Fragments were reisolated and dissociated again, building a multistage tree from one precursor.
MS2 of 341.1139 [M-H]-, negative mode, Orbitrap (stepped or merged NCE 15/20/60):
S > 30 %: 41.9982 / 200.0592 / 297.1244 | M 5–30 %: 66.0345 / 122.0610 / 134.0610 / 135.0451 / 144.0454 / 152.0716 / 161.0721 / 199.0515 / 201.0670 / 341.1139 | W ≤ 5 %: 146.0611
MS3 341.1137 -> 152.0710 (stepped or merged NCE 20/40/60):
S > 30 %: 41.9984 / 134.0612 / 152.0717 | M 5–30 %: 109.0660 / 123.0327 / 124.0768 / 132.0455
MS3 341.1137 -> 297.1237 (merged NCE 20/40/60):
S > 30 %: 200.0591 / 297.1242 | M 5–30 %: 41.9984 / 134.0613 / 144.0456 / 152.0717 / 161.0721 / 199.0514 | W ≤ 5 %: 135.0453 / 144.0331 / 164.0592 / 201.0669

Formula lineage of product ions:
C18H17N2O5- -(C10H7NO3)-> C8H10NO2-
C18H17N2O5- -(CO2)-> C17H17N2O3-
- Which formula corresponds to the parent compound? C18H18N2O5
- Annotated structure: O=C(NC(C(=O)O)c1ccc2c(c1)CCO2)c1noc2c1CCCC2
- Assigned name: 2-(2,3-dihydro-1-benzofuran-5-yl)-2-[(4,5,6,7-tetrahydro-1,2-benzoxazol-3-yl)formamido]acetic acid
